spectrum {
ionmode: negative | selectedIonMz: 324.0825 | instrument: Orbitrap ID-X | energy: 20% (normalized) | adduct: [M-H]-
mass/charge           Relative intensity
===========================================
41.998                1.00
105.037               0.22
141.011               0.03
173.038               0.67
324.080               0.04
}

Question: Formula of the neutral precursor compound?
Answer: C14H16FN3O3S
Question: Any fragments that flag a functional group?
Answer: 41.998 = cyanate
Question: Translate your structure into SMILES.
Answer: c1(CNC(=O)c2ccc(F)cc2)nnc(SCCOCC)o1
